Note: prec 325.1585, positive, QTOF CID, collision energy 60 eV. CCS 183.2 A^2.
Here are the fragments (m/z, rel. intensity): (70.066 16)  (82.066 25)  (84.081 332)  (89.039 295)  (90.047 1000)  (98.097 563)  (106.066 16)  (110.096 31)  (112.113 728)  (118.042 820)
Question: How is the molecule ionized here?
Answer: [M+H]+
Question: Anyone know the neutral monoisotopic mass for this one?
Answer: 324.1508
Question: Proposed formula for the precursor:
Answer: C16H25N2O3S+
Question: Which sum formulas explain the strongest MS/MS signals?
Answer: 118.042 C8H6O+, 112.113 C7H14N+, 110.096 C7H12N+, 98.097 C6H12N+, 90.047 C7H6+, 89.039 C7H5+, 84.081 C5H10N+
Question: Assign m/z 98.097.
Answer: C6H12N+
Question: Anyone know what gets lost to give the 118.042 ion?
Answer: C8H19N2O2S
Question: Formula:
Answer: C16H24N2O3S
Question: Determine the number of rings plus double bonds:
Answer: 6
Question: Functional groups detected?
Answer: amide; tertiary amine; benzene ring; pyrrolidine
Question: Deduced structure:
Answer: CCN1CCCC1CNC(=O)c1ccc(CS(C)(=O)=O)cc1
